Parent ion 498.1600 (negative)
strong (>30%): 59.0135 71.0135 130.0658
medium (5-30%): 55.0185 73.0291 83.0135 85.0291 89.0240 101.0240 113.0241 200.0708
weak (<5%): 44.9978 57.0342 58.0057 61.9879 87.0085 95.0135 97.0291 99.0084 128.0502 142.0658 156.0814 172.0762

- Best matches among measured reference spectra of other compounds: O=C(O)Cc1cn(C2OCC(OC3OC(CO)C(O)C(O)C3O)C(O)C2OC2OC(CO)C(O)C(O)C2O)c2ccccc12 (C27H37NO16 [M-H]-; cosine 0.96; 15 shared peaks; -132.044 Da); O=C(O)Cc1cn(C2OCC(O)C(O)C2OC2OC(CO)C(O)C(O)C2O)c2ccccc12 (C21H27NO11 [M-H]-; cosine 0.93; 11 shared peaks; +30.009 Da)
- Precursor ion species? [M-H]-
- Exact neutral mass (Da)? 499.1690
- Give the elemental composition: C22H29NO12
- What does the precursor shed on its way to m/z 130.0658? C13H20O12
- Predicted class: 1-pyranosylindoles
- Deduced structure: O=C(O)Cc1cn(C2OC(CO)C(O)C(O)C2OC2OC(CO)C(O)C(O)C2O)c2ccccc12
- Instrument: Orbitrap ID-X
- CE: NCE 60
